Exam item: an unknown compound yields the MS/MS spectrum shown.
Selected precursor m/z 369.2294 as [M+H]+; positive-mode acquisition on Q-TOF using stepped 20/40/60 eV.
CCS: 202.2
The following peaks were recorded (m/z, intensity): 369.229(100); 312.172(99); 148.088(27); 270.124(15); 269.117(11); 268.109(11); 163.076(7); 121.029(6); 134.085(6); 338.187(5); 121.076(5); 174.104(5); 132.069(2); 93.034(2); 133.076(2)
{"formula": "C21H28N4O2", "groups": "amide; tertiary amine; aniline nitrogen; benzene ring; pyridine; piperazine", "name": "N-{[2-(4-methylpiperazin-1-yl)pyridin-4-yl]methyl}-3-propoxybenzamide", "smiles": "N(Cc1ccnc(N2CCN(C)CC2)c1)C(=O)c1cccc(OCCC)c1"}
